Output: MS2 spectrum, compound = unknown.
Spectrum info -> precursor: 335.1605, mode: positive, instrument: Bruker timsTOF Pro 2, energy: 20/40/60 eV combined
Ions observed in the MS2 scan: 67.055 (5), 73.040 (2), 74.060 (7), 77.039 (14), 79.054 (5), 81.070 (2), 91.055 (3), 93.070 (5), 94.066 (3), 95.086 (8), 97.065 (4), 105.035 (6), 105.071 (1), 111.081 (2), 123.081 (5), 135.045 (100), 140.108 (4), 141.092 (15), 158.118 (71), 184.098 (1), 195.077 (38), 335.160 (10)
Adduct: [M+H]+
Neutral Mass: 334.1529
Precursor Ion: C17H23N2O5+
Fragments: 195.077 C9H11N2O3+, 158.118 C8H16NO2+, 141.092 C8H13O2+, 135.045 C8H7O2+, 77.039 C6H5+
Diagnostic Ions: 135.045 = methylenedioxybenzyl or methoxybenzoyl; 77.039 = phenyl
Formula: C17H22N2O5
Rdbe: 8
Groups: urea; benzene ring
Smiles: O=C(NCc1ccc2c(c1)OCO2)NC1CCOC2(CCOC2)C1
